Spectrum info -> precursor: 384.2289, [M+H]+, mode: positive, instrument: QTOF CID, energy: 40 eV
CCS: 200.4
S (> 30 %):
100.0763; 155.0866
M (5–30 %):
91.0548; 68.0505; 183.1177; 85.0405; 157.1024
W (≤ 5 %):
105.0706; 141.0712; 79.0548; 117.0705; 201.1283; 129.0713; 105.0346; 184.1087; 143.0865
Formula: C22H29N3O3
Name: 1-[(2R,4R)-4-methoxy-2-(5-methyl-1,3,4-oxadiazol-2-yl)pyrrolidin-1-yl]-2-(4-phenylcyclohexyl)ethan-1-one
Smiles: c1ccc(C2CCC(CC(=O)N3CC(OC)CC3c3nnc(C)o3)CC2)cc1
